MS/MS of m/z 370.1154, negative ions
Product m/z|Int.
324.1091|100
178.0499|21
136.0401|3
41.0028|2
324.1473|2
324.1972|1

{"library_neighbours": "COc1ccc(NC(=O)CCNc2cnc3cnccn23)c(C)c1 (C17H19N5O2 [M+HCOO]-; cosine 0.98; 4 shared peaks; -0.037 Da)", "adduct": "[M+HCOO]-", "candidate_formulas": "C16H15N5O3 (-0.9 ppm), C8H17ClFN9O2 (-1.8 ppm), C10H21Cl2N7O (-3.9 ppm), C16H18ClF2N3 (+4.5 ppm); 23 CHNOPSFCl formulas within 5 ppm", "formula": "C16H15N5O3", "fragments": "324.1091 C16H14N5O3-", "smiles": "C(=O)(CCNc1cnc2cnccn12)Nc1ccc2c(c1)OCO2", "name": "N-(2H-1,3-BENZODIOXOL-5-YL)-3-({IMIDAZO[1,2-A]PYRAZIN-3-YL}AMINO)PROPANAMIDE", "instrument": "Orbitrap ID-X", "collision_energy": "NCE 20%"}
